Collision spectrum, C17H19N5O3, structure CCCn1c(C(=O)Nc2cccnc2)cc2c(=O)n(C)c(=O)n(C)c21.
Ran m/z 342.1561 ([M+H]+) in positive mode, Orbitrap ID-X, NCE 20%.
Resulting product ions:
MEDIUM | 121.040 [C6H5N2O+] 222.124 [C11H16N3O2+]
TALL | 342.156 [C17H20N5O3+]
